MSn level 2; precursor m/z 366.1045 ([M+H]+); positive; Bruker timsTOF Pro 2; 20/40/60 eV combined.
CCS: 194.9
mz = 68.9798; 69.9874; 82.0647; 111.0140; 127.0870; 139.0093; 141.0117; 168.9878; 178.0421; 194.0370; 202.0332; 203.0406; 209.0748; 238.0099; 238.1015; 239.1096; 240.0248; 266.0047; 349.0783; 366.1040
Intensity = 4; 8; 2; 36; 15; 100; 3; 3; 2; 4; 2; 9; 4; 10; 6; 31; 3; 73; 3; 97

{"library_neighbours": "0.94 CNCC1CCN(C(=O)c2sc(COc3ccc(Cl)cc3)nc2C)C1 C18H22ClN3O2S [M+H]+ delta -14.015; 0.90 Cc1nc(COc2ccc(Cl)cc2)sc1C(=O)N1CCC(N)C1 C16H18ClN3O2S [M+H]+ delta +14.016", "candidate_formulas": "C12H23ClF2NO5P (+0.5 ppm), C17H20ClN3O2S (+2.0 ppm), C18H18F2NO3P (-5.5 ppm); 115 CHNOPSFCl formulas within 10 ppm", "formula": "C17H20ClN3O2S", "smiles": "Cc1nc(COc2ccc(Cl)cc2)sc1C(=O)N1CCC(CN)C1"}
